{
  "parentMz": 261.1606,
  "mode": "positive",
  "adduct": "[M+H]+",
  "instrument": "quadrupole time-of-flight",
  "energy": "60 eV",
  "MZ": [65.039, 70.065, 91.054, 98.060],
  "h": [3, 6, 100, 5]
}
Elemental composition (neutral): C15H20N2O2. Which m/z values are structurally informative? 91.054 = benzyl/tropylium. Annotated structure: CC(CNC(=O)C1CCCC(=O)N1)c1ccccc1.
